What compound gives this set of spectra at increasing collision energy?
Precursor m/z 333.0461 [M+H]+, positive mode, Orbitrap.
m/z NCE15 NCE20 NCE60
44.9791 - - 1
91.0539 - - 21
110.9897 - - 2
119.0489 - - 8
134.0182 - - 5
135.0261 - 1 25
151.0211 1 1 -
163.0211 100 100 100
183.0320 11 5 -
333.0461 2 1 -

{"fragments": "183.0320 C8H8ClN2O+, 163.0211 C9H7OS+, 135.0261 C8H7S+", "formula": "C16H13ClN2O2S", "smiles": "O=C(NCc1cc(-c2ccco2)cs1)Nc1ccccc1Cl"}
